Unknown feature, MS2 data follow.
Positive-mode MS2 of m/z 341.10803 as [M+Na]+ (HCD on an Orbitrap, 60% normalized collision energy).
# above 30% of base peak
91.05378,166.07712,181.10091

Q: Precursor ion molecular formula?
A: C14H17F3N2NaO3+
Q: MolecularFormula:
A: C14H17F3N2O3
Q: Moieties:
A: amide, methoxy, pyridine, pyrrolidine, trifluoromethyl
Q: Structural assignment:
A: c1(OCC2CCN(C(=O)COC)C2)cccc(C(F)(F)F)n1
